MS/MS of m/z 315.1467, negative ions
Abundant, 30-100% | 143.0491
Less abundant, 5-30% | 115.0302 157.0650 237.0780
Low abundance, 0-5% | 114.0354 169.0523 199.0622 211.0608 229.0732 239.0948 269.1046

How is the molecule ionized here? [M-H]-. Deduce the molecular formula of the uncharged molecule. C16H20N4O3. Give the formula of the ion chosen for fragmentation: C16H19N4O3-. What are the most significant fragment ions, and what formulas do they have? 237.0780 C13H9N4O-, 114.0354 C8H4N-. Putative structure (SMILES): COCC1CC(OC)CN1C(=O)c1ccc(-c2ncn[nH]2)cc1. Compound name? 5-{4-[(2S,4R)-4-methoxy-2-(methoxymethyl)pyrrolidine-1-carbonyl]phenyl}-1H-1,2,4-triazole. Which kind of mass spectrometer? Bruker timsTOF Pro 2. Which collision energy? 60 eV. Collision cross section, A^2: 184.2.
